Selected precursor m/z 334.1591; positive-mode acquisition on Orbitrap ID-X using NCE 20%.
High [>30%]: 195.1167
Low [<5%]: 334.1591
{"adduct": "[M+H]+", "candidate_formulas": "C17H20F5N (+0.7 ppm), C8H25FN7O2PS (+1.8 ppm), C15H28NO3PS (-2.8 ppm), C22H20FNO (-3.2 ppm), C16H28ClNO2S (-3.3 ppm); 23 CHNOPSFCl formulas within 5 ppm", "formula": "C22H20FNO", "smiles": "Cc1ccc(C)c(C(NC(=O)c2ccc(F)cc2)c2ccccc2)c1"}
